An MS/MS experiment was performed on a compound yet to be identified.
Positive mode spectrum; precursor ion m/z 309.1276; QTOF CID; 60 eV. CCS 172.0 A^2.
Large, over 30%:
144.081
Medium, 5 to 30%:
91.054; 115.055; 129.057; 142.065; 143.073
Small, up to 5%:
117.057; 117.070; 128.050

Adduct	[M+H]+
Formula	C15H20N2O3S
Smiles	CCS(=O)(=O)CCNC(=O)Cc1c[nH]c2cc(C)ccc12
